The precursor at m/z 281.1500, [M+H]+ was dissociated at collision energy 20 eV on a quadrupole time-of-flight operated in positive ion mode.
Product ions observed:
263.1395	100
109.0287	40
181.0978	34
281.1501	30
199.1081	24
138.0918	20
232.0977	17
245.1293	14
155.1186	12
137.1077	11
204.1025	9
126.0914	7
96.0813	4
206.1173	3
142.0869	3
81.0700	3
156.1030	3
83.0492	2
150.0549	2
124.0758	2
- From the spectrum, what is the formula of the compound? C14H20N2O4
- Putative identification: 2-[3-hydroxy-1-(5-methylfuran-2-carbonyl)piperidin-3-yl]-N-methylacetamide
- Putative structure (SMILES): CNC(=O)CC1(O)CCCN(C(=O)c2ccc(C)o2)C1
